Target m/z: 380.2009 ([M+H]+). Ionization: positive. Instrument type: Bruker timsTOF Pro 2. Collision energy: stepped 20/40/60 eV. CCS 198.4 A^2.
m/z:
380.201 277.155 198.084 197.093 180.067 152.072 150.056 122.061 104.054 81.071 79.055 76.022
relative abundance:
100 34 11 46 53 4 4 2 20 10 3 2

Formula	C19H29N3O3S
Rdbe	7
Smiles	O=C(NCC1(N2CCSCC2)CCCC1)c1coc(C2CCOCC2)n1
